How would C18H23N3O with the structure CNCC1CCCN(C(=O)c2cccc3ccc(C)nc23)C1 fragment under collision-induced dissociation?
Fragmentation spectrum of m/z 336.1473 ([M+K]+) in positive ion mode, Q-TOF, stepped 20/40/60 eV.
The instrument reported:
336.1457:100[C18H23KN3O+] 144.0816:37[C10H10N+] 130.0658:28[C9H8N+] 117.0704:20 187.0872:19[C11H11N2O+] 115.0548:14 109.0406:8 318.1351:8 143.0742:4[C10H9N+] 91.0552:4 128.0499:3[C9H6N+] 176.0469:3[C8H11KNO+]
